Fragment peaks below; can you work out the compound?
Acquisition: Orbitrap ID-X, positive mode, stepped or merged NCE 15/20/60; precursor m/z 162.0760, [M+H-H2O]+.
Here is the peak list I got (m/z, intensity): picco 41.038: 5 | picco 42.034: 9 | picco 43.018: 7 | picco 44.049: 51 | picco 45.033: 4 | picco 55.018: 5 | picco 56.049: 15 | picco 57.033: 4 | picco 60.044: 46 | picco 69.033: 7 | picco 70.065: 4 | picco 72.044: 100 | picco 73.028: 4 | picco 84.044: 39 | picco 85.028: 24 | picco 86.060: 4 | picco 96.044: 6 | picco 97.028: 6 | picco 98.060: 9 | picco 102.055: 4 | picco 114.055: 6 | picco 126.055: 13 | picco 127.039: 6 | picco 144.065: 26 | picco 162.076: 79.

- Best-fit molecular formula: C6H13NO5
- What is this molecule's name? (2R,3R,4S,5R)-2-amino-3,4,5,6-tetrahydroxyhexanal
- Canonical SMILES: C(O)C(O)C(O)C(O)C(N)C=O
- Organism(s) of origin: Escherichia coli
